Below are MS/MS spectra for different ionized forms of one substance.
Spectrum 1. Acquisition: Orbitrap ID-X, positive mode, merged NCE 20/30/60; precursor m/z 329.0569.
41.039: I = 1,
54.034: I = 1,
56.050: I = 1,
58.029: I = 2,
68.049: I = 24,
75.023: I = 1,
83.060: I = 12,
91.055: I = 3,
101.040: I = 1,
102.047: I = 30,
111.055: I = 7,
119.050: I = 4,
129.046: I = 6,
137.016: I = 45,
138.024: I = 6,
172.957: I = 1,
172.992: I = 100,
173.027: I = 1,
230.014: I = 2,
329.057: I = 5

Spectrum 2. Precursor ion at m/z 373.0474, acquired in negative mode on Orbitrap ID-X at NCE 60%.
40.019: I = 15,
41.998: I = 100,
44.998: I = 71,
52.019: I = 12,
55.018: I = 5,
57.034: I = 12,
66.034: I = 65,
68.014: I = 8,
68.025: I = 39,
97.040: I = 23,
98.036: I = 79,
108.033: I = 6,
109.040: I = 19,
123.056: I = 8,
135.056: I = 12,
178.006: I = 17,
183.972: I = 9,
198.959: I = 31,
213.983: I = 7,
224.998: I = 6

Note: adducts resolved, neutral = 328.0496 from 329.0569 as [M+H]+; 328.0492 from 373.0474 as [M+HCOO]-.
Neutral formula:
C13H14Cl2N4O2
Annotate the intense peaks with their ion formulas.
from the [M+HCOO]- precursor, 98.036 C3H4N3O-; 97.040 C4H5N2O-; 68.025 C2H2N3-; 66.034 C4H4N-; 41.998 CNO-
Proposed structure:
CC(NC(=O)Cn1cc(CO)nn1)c1ccc(Cl)cc1Cl
